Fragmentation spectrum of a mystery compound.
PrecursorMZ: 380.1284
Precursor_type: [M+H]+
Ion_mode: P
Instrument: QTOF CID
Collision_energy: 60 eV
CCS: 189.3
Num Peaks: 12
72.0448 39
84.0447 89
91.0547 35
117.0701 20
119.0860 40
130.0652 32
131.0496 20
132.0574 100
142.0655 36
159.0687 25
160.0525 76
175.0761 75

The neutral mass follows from [M+H]+ as 380.1284 - 1.0073 = 379.1211 Da.
119 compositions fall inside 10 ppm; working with C17H21N3O5S (+2.5 ppm; RDBE 9).
Fragment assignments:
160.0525 C5H10N3OS+, loss of C12H12O4
131.0496 C9H7O+, loss of C8H15N3O4S
119.0860 C9H11+, loss of C8H11N3O5S
117.0701 C9H9+, loss of C8H13N3O5S
91.0547 C7H7+, loss of C10H15N3O5S; benzyl/tropylium
84.0447 C4H6NO+, loss of C13H16N2O4S
72.0448 C3H6NO+, loss of C14H16N2O4S
Rough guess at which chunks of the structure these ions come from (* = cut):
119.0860 *C=Cc1cc(C)ccc1*
117.0701 *C=Cc1cc(C)ccc1*
91.0547 *c1ccc(C)cc1*
84.0447 *C1CN(*)CCO1
The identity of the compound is COc1ccc(C)cc1C=Cc1nnc(C2CN(S(C)(=O)=O)CCO2)o1, formula C17H21N3O5S.
